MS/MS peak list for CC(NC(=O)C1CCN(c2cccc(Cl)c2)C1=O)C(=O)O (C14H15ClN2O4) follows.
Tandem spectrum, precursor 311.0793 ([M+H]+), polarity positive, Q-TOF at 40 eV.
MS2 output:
    mz 111.001 | int 3 | label C6H4Cl+
    mz 130.066 | int 12 | label C9H8N+
    mz 131.073 | int 9 | label C9H9N+
    mz 138.012 | int 30 | label C7H5ClN+
    mz 152.025 | int 2 | label C8H7ClN+
    mz 166.006 | int 4 | label C8H5ClNO+
    mz 166.043 | int 32 | label C9H9ClN+
    mz 187.064 | int 3
    mz 194.038 | int 100 | label C10H9ClNO+
    mz 221.048 | int 4 | label C11H10ClN2O+
    mz 222.033 | int 57 | label C11H9ClNO2+
    mz 247.061 | int 2 | label C13H12ClN2O+
